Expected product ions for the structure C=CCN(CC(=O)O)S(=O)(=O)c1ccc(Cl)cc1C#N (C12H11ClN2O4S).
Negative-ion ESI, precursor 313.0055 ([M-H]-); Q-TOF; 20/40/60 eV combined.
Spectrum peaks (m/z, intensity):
135.996 / 1.00 "C7H3ClN-"
151.991 / 0.17
199.958 / 0.39 "C7H3ClNO2S-"
255.000 / 0.06 "C10H8ClN2O2S-"
